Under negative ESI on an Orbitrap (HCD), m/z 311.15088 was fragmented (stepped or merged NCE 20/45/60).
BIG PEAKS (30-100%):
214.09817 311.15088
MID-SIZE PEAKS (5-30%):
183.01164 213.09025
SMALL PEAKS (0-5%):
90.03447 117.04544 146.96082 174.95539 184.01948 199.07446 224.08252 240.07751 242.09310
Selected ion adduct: [M-H]-. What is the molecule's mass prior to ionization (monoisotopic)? 312.1586. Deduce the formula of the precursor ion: C17H19N4O2-. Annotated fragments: 240.07751 C13H10N3O2-, 214.09817 C12H12N3O-, 213.09025 C12H11N3O-, 199.07446 C11H9N3O-, 117.04544 C7H5N2-. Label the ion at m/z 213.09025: C12H11N3O-. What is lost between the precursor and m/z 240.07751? C4H9N. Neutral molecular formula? C17H20N4O2. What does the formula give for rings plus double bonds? 10. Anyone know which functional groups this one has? amide; secondary amine; benzene ring; pyrrolidine; pyrimidine. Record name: N-[3-(4-ethyl-6-oxo-1,6-dihydropyrimidin-2-yl)phenyl]pyrrolidine-2-carboxamide. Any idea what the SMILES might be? CCc1cc(=O)nc(-c2cccc(NC(=O)C3CCCN3)c2)[nH]1.
